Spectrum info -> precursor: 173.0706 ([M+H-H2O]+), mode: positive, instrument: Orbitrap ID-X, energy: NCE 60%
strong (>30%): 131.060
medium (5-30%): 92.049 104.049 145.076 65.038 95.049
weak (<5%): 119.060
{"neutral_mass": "190.0742", "formula": "C10H10N2O2", "smiles": "O=C(O)CCc1nc2ccccc2[nH]1", "name": "Procodazole"}
